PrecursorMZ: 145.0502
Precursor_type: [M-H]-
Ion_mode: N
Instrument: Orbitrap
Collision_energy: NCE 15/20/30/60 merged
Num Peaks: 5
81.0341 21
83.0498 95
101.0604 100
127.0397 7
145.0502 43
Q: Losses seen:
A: H2O (water) to 127.0397, CO2 (carbon dioxide) to 101.0604
Q: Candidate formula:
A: C6H10O4
Q: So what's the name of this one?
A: adipic acid
Q: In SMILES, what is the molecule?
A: O=C(O)CCCCC(=O)O
Q: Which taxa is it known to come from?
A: Homo sapiens, Arabidopsis thaliana
